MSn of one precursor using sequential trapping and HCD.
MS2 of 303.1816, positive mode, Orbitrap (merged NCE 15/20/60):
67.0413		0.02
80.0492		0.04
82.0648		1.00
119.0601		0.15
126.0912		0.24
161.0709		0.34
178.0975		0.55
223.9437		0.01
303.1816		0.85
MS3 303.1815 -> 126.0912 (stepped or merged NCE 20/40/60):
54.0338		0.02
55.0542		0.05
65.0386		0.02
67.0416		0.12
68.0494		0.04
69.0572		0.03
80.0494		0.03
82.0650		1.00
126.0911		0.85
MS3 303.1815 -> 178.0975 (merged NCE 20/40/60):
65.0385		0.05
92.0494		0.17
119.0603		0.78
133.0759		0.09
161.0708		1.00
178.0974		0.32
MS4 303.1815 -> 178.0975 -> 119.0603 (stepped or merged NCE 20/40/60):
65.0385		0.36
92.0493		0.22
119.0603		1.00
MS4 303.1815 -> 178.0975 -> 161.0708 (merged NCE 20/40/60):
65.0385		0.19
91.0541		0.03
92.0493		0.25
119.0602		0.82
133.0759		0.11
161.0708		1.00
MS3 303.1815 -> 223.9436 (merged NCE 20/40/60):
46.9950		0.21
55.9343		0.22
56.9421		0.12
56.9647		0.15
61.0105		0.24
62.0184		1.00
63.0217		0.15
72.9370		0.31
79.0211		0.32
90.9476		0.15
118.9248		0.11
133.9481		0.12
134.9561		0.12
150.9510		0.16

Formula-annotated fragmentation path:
C16H23N4O2+ -(C9H11N3O)-> C7H12NO+
C16H23N4O2+ -(C7H11NO)-> C9H12N3O+ -(C2H5NO)-> C7H7N2+
C16H23N4O2+ -(C7H11NO)-> C9H12N3O+ -(H3N)-> C9H9N2O+
{"adduct": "[M+H]+", "formula": "C16H22N4O2", "smiles": "O=C(CCC1CCNC1)NCCn1c(=O)[nH]c2ccccc21"}
